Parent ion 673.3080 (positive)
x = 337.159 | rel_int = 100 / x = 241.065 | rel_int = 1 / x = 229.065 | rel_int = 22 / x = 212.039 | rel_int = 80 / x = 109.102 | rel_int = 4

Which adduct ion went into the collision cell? [2M+H]+. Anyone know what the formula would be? C17H24N2O3S. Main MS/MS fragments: 212.039 C9H10NO3S+; 109.102 C8H13+. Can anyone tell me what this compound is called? 3-methanesulfonamido-4-methyl-N-{spiro[2.5]octan-1-yl}benzamide. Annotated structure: Cc1ccc(C(=O)NC2CC23CCCCC3)cc1NS(C)(=O)=O. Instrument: Bruker timsTOF Pro 2. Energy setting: stepped 20/40/60 eV. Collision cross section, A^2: 254.2.
